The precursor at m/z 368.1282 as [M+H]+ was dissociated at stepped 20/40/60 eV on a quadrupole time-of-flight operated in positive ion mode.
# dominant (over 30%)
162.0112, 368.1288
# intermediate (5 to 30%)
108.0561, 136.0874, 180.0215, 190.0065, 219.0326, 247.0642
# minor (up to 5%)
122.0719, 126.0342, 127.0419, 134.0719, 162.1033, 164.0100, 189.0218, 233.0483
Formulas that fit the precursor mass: C24H17NO3 (+0.2 ppm), C13H22FN3O6S (-1.1 ppm), C19H18ClN5O (+2.5 ppm), C13H19F2N3O7 (+4.9 ppm); 100 CHNOPSFCl formulas within 10 ppm. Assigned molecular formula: C19H18ClN5O. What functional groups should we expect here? amide, benzene ring, pyridine, aryl chloride. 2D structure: O=C(c1ccc2ccc(Cl)cc2n1)N1CCCN(c2cccnn2)CC1.
